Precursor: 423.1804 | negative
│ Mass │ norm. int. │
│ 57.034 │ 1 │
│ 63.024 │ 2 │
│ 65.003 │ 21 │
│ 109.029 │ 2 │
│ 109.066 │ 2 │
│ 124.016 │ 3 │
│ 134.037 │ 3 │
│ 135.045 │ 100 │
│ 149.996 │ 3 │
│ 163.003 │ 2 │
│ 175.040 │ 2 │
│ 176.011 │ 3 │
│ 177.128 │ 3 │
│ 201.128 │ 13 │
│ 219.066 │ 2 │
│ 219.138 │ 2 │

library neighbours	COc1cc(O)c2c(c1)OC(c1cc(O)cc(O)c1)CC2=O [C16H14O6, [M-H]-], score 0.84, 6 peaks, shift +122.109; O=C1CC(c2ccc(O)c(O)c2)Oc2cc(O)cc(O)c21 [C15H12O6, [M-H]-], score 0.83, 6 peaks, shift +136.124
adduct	[M-H]-
formula	C25H28O6
fragments	201.128 C14H17O-, 149.996 C7H2O4-, 135.045 C8H7O2-
class	Phenylpropanoids and polyketides > Flavonoids > Flavans
np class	Shikimates and Phenylpropanoids > Flavonoids > Flavanones
smiles	CC(C)=CCCC(C)=CCc1c(O)cc2c(c1O)C(=O)CC(c1ccc(O)c(O)c1)O2
name	Nymphaeol a
instrument	Orbitrap ID-X
collision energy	60% (normalized)
